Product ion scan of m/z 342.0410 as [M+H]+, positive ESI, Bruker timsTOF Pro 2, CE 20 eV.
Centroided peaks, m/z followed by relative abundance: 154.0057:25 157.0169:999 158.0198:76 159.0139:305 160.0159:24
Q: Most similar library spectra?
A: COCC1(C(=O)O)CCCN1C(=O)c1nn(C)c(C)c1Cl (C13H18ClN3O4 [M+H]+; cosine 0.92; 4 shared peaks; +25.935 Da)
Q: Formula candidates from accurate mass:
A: C14H13Cl2N3O3 (+1.0 ppm), C10H14ClF2N5S2 (-2.9 ppm), C7H14F3N3O5S2 (+3.0 ppm), C17H11NO5S (-6.1 ppm), C9H11Cl2F2N7O (-9.7 ppm); 113 CHNOPSFCl formulas within 10 ppm
Q: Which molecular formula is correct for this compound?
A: C14H13Cl2N3O3
Q: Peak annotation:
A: 157.0169 C6H6ClN2O+
Q: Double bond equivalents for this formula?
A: 9
Q: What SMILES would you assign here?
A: O=C(OC)c1ccc(NC(=O)c2nn(C)c(C)c2Cl)cc1Cl
Q: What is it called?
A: methyl 2-chloro-4-(4-chloro-1,5-dimethyl-1H-pyrazole-3-amido)benzoate
